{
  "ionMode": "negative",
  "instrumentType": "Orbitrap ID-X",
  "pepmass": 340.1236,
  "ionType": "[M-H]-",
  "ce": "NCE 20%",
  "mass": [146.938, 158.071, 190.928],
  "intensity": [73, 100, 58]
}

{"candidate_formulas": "C17H19N5OS (-0.5 ppm), C17H25ClNO2P (-0.8 ppm), C9H23N7O3S2 (+1.5 ppm); 26 CHNOPSFCl formulas within 5 ppm", "formula": "C17H19N5OS"}
